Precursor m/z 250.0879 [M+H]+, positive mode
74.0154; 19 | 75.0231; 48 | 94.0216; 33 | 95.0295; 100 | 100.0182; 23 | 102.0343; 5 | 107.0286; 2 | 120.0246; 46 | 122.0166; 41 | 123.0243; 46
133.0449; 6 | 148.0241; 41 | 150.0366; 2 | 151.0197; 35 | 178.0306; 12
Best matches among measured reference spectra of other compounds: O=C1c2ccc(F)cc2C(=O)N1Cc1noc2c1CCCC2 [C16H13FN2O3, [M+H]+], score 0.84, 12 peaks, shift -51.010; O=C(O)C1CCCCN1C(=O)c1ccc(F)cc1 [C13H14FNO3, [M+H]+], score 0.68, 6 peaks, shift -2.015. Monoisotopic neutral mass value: 249.0801. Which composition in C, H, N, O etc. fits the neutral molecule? C13H12FNO3. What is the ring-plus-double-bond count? 8. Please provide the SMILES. O=C1c2ccc(F)cc2C(=O)N1CC1CCOC1. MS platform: Bruker timsTOF Pro 2. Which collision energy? 60 eV. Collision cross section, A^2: 147.9.
